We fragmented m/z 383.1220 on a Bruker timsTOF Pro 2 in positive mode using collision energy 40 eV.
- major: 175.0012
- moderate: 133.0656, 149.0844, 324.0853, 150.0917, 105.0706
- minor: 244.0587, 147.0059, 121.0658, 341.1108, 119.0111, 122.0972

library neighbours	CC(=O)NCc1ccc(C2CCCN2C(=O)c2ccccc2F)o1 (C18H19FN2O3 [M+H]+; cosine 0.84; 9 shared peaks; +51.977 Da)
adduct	[M+H]+
candidate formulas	C18H17F3N2O4 (+1.8 ppm), C14H24FN2O5PS (+5.1 ppm), C13H23F5N2OS2 (-6.5 ppm), C11H22F3N2O7P (+8.0 ppm), C10H18F4N4O7 (+9.3 ppm); 151 CHNOPSFCl formulas within 10 ppm
formula	C18H17F3N2O4
smiles	CC(=O)NCc1ccc(C2CCCN2C(=O)c2cc(F)c(F)c(O)c2F)o1
